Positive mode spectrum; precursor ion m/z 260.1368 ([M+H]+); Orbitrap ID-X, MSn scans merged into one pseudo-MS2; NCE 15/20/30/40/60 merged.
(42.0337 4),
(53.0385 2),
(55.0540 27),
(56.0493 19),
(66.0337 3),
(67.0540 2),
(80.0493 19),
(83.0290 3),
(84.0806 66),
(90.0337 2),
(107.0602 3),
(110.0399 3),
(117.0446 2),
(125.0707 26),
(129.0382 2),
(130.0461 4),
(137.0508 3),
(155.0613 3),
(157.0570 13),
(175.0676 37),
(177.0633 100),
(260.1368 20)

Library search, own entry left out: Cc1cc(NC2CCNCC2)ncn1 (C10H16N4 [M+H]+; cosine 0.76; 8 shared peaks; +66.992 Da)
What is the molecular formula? C12H16F3N3
Formula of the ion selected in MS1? C12H17F3N3+
Product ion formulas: 177.0633 C7H8F3N2+; 157.0570 C7H7F2N2+; 130.0461 C6H6F2N+; 84.0806 C5H10N+; 80.0493 C5H6N+; 56.0493 C3H6N+; 55.0540 C4H7+; 42.0337 C2H4N+
What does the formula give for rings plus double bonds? 5
Resolved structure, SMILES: CN(c1ccnc(C(F)(F)F)c1)C1CCNCC1
